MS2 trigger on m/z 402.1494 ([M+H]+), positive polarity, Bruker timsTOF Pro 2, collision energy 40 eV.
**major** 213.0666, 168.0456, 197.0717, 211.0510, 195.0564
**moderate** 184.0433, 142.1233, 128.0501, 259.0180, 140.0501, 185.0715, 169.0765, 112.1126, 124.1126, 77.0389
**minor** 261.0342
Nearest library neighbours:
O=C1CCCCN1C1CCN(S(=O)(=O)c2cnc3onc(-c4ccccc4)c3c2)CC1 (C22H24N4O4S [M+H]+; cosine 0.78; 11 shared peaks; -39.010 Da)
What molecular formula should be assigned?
C20H23N3O4S
Looking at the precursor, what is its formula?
C20H24N3O4S+
How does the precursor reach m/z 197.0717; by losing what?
C8H15NO3S
Which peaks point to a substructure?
77.0389 = phenyl
Does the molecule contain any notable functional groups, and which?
alcohol; sulfonamide; benzene ring; pyridine; pyrrolidine
Annotated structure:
CCCC1(CO)CCN(S(=O)(=O)c2cnc3onc(-c4ccccc4)c3c2)C1
